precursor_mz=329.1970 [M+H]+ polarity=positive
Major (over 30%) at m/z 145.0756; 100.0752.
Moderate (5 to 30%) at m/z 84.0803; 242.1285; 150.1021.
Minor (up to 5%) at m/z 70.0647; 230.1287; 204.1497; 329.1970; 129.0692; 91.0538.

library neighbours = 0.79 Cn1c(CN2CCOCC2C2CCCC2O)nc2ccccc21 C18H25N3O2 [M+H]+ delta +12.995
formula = C18H24N4O2
smiles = O=C(Cn1c(CN2CCOCC2)nc2ccccc21)N1CCCC1
instrument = Orbitrap ID-X
collision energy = 45% (normalized)
